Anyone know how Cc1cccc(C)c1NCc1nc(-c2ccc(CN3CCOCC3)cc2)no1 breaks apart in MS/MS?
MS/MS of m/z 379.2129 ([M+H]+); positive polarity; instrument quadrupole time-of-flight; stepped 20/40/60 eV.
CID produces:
# DOMINANT [30-100%]
379.2138 [C22H27N4O2+], 134.0973 [C9H12N+]
# INTERMEDIATE [5-30%]
292.1453 [C18H18N3O+], 274.1333 [C18H16N3+], 105.0707 [C8H9+]
# MINOR [0-5%]
275.1275, 159.0569 [C9H7N2O+], 132.0812 [C9H10N+], 132.0453, 117.0580 [C8H7N+], 103.0550 [C8H7+], 79.0547 [C6H7+], 77.0389 [C6H5+]
CCS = 207.7
